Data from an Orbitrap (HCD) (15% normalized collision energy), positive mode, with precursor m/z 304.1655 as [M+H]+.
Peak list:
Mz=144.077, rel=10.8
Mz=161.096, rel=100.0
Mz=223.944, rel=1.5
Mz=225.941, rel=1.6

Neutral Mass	303.1583
Precursor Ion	C16H22N3O3+
Fragments	161.096 C11H13O+; 144.077 C5H10N3O2+
Formula	C16H21N3O3
Rdbe	8
Groups	lactam; urea; benzene ring; piperazine
Smiles	C1CC(NC(=O)N2CCNC(=O)C2)c2cccc(CC)c2O1
